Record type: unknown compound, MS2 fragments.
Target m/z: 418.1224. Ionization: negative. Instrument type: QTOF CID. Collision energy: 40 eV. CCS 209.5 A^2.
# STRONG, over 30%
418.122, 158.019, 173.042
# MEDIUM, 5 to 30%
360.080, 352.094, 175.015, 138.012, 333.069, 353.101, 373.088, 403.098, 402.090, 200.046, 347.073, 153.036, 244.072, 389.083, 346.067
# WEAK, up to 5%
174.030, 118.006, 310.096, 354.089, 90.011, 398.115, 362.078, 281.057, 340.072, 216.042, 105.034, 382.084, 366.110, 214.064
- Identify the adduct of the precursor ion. [M-H]-
- Neutral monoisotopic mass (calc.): 419.1293
- Formula, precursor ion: C20H18F2N3O5-
- For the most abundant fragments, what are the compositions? 403.098 C19H15F2N3O5-, 402.090 C19H14F2N3O5-, 360.080 C17H12F2N3O4-, 353.101 C18H15N3O5-, 352.094 C18H14N3O5-, 333.069 C16H11F2N2O4-, 200.046 C10H6N3O2-, 173.042 C8H7F2O2-
- State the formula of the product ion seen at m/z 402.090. C19H14F2N3O5-
- Which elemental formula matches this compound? C20H19F2N3O5
- SMILES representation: COc1cc(C(=O)Nc2ccc3oc(N4CCOCC4)nc3c2)ccc1OC(F)F
